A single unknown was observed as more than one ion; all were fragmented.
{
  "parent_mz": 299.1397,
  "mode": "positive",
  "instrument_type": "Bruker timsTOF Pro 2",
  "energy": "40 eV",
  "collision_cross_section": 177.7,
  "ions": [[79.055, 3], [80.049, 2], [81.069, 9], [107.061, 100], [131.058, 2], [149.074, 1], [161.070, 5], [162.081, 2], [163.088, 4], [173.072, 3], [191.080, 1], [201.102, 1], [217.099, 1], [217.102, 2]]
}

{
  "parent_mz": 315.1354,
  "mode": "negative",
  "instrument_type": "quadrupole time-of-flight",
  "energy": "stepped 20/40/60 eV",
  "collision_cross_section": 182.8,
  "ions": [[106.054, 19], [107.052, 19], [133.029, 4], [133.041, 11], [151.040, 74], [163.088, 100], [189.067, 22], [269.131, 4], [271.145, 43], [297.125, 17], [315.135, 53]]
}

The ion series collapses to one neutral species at 316.1430 from 299.1397 as [M+H-H2O]+, 316.1427 from 315.1354 as [M-H]-.
- what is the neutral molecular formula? C17H20N2O4
- Fragment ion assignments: from the [M-H]- precursor, 271.145 C16H19N2O2-, 189.067 C10H9N2O2-, 163.088 C9H11N2O-, 151.040 C8H7O3-, 106.054 C6H6N2-
- Give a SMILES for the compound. C1C=CCC(C(=O)Nc2ccc(NC(=O)CC)cc2)C1C(=O)O
